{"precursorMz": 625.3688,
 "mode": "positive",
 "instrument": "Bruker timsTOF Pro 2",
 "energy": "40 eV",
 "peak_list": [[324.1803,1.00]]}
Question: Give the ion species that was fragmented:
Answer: [2M+Na]+
Question: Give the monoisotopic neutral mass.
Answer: 301.1903
Question: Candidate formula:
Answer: C16H23N5O
Question: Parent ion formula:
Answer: C32H46N10NaO2+
